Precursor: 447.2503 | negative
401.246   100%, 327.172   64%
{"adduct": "[M+HCOO]-", "candidate_formulas": "C23H34N2O4 (+0.6 ppm), C13H35FN8O3S (-4.0 ppm), C14H33F3N8S (+5.0 ppm), C26H36ClF (+7.8 ppm), C28H34O2 (-9.4 ppm); 46 CHNOPSFCl formulas within 10 ppm", "formula": "C23H34N2O4", "smiles": "O=C(OC(C)(C)C)C(NC(=O)C1CCN(C(=O)C(C)(C)C)CC1)c1ccccc1", "name": "tert-butyl (2S)-2-{[1-(2,2-dimethylpropanoyl)piperidin-4-yl]formamido}-2-phenylacetate", "instrument": "Bruker timsTOF Pro 2", "collision_energy": "20 eV", "ccs": "217.9"}
